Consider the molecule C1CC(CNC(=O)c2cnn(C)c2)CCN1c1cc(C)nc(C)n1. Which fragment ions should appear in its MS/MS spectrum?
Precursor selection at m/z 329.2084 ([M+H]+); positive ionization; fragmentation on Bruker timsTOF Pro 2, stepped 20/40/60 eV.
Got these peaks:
329.210   100 / 109.040   89 / 108.069   7 / 136.088   5 / 204.150   4 / 137.095   4 / 190.134   3 / 162.103   2 / 148.088   2
Collision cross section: 187.4
